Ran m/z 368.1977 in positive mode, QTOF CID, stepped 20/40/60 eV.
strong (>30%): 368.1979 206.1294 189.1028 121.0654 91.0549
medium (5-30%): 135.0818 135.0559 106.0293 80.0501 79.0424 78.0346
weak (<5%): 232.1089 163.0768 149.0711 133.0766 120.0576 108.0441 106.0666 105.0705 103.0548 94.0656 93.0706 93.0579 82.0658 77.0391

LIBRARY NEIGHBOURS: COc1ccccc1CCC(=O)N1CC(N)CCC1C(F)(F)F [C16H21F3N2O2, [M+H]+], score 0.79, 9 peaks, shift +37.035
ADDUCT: [M+H]+
FORMULA: C21H25N3O3
FRAGMENTS: 206.1294 C11H16N3O+, 189.1028 C11H13N2O+, 135.0559 C7H7N2O+, 121.0654 C8H9O+, 106.0293 C6H4NO+, 91.0549 C7H7+, 80.0501 C5H6N+, 79.0424 C5H5N+
DIAGNOSTIC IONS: 91.0549 = benzyl/tropylium
RDBE: 11
GROUPS: amide, methoxy, benzene ring, pyridine, piperidine
SMILES: COc1ccccc1CCC(=O)NC1CCN(C(=O)c2ccncc2)CC1
NAME: 3-(2-methoxyphenyl)-N-[1-(pyridine-4-carbonyl)piperidin-4-yl]propanamide
